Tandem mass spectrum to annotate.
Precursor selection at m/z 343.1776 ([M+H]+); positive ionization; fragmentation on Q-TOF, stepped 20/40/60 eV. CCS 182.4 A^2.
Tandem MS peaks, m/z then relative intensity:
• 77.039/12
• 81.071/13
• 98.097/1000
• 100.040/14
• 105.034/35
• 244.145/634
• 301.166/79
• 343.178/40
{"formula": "C18H22N4O3", "smiles": "CC(=O)NCC(=O)N1CCCCCC1c1noc(-c2ccccc2)n1"}
